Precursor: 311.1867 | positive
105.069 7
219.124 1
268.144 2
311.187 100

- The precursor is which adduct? [M+H]+
- Which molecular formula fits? C18H22N4O
- Which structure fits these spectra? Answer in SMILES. Cc1nnccc1C(=O)N1CCN(CCc2ccccc2)CC1
- Instrument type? Orbitrap ID-X
- CE: 15% (normalized)
